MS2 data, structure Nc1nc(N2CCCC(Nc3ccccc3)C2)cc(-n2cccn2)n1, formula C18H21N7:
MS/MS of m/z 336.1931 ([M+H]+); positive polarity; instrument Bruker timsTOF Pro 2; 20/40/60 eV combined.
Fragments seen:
# +++ [30-100%]
243.1362, 336.1940
# ++ [5-30%]
133.0772, 175.0990, 189.0895, 215.1063
# + [0-5%]
147.0675, 198.0794
CCS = 176.2
